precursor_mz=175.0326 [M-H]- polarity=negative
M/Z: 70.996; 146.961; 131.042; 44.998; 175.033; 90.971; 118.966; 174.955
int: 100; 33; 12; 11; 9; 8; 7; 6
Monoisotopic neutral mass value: 176.0397. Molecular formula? C6H6F2N2O2. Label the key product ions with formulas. 131.042 C5H5F2N2-; 44.998 CHO2-. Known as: 1-(difluoromethyl)-5-methyl-1H-pyrazole-3-carboxylic acid. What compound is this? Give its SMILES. Cc1cc(C(=O)O)nn1C(F)F. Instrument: Orbitrap ID-X. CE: merged NCE 15/20/60.
